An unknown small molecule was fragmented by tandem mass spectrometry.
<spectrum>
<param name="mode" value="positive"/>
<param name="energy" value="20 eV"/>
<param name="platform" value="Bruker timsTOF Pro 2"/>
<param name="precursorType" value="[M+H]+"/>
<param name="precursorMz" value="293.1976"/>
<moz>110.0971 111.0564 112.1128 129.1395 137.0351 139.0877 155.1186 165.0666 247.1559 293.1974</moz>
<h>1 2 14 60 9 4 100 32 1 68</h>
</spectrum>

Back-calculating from [M+H]+, 293.1976 - 1.0073 yields a neutral mass of 292.1903 Da.
Q: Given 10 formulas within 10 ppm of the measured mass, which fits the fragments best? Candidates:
C15H24N4O2 +1.4 ppm, 100%
C10H25ClN8 +4.3 ppm, 97%
C8H21FN10O +6.6 ppm, 96%
Since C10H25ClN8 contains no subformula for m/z 139.0877, and C15H24N4O2 yields C7H11N2O+, the latter is preferred.
Given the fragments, C15H24N4O2 is the most plausible formula (+1.4 ppm; RDBE 6).
Fragment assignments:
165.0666 C8H9N2O2+, loss of C7H16N2
155.1186 C8H15N2O+, loss of C7H10N2O
139.0877 C7H11N2O+, loss of C8H14N2O
137.0351 C6H5N2O2+, loss of C9H20N2
129.1395 C7H17N2+, loss of C8H8N2O2
112.1128 C7H14N+, loss of C8H11N3O2
Which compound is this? 3-(2-ethoxypyridin-3-yl)-1-[(1-methylpiperidin-3-yl)methyl]urea, C15H24N4O2, SMILES CCOc1ncccc1NC(=O)NCC1CCCN(C)C1.
